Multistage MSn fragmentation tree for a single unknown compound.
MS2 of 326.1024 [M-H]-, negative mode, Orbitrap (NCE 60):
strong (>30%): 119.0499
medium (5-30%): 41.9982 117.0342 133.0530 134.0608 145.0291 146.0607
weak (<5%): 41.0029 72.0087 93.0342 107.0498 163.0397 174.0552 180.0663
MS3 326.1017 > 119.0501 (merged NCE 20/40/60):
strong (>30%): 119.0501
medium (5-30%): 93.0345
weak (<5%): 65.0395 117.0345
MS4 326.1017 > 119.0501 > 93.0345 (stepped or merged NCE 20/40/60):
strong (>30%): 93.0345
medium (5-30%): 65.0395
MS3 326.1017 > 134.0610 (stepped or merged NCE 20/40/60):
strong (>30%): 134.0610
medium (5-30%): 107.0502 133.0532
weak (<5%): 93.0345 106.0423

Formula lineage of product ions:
C18H16NO5- -(C10H9NO4)-> C8H7O- -(C2H2)-> C6H5O-
C18H16NO5- -(C10H8O4)-> C8H8NO-
Question: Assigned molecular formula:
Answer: C18H17NO5
Question: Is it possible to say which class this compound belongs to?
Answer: Amino acids, peptides, and analogues
Question: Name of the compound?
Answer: (2S)-3-(4-hydroxyphenyl)-2-[3-(4-hydroxyphenyl)prop-2-enamido]propanoic acid
Question: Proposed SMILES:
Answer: O=C(C=Cc1ccc(O)cc1)NC(Cc1ccc(O)cc1)C(=O)O
Question: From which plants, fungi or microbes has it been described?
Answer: Theobroma cacao, Allium atroviolaceum
